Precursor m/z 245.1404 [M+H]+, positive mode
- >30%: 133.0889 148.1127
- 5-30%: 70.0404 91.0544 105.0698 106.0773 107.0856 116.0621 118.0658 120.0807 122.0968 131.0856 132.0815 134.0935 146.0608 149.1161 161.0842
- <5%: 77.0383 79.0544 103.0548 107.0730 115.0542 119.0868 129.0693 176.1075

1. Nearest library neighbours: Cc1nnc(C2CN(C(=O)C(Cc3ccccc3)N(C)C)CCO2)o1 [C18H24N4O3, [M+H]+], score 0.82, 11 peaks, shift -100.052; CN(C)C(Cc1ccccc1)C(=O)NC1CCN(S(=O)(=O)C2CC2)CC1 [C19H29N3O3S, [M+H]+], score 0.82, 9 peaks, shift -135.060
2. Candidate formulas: C10H17FN4O2 (-1.8 ppm), C13H16N4O (+2.9 ppm), C8H16F4N4 (+8.3 ppm); 9 CHNOPSFCl formulas within 10 ppm
3. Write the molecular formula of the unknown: C13H16N4O
4. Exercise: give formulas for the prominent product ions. 148.1127 C10H14N+, 133.0889 C9H11N+, 105.0698 C8H9+
5. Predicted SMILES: Cc1cc(C)cc(NC(=O)C(C)n2cncn2)c1
6. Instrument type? Bruker timsTOF Pro 2
7. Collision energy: 40 eV
8. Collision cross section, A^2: 165.4
